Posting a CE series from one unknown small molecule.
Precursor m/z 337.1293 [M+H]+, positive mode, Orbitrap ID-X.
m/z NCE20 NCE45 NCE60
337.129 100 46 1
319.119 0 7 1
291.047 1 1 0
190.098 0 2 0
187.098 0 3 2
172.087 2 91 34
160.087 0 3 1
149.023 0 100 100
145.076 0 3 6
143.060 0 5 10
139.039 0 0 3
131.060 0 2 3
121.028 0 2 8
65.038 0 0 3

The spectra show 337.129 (C18H17N4O3+) as the strongest signal at low energy, with 149.023 (C8H5O3+) taking its place at high energy.
FORMULA: C18H16N4O3
SMILES: c1(-c2cnn(C)c2)ccc(CNC(=O)c2ccc3c(c2)OCO3)cn1
